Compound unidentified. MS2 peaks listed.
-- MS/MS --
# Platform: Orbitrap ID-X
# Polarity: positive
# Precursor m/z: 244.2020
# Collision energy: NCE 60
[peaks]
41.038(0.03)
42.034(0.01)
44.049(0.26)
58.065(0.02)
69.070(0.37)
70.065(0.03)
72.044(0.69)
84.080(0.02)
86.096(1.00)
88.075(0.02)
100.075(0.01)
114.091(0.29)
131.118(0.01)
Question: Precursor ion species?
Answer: [M+H]+
Question: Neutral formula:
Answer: C12H25N3O2
Question: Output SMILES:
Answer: CCC(C)C(N)C(=O)NCCN1CCOCC1
Question: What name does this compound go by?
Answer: (2S,3S)-2-Amino-3-methyl-N-(2-morpholinoethyl)pentanamide
